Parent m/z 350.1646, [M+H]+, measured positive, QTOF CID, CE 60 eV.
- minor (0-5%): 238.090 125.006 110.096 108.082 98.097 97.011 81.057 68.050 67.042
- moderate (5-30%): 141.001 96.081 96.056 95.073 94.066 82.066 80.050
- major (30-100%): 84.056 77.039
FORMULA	C16H23N5O2S
SMILES	Cn1nncc1CNCC1CCN(S(=O)(=O)c2ccccc2)CC1
